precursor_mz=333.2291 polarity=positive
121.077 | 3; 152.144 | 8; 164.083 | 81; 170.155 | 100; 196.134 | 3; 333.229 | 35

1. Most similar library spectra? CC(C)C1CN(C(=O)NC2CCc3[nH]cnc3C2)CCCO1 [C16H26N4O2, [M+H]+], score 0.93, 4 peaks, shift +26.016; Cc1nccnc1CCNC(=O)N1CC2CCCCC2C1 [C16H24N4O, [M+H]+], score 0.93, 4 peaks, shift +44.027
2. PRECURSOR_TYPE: [M+H]+
3. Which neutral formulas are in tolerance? C18H28N4O2 (+1.8 ppm), C16H33N2O3P (-3.2 ppm), C11H25FN10O (+6.4 ppm), C13H26F2N8 (-9.1 ppm), C18H33FO2S (+9.9 ppm); 16 CHNOPSFCl formulas within 10 ppm
4. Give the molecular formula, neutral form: C18H28N4O2
5. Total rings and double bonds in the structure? 7
6. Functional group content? alcohol; urea; piperidine
7. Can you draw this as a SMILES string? Cc1nccnc1CCNC(=O)N1CCC(O)C(C2CCCC2)C1
8. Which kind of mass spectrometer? Bruker timsTOF Pro 2
9. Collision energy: 20 eV
10. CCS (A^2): 183.2
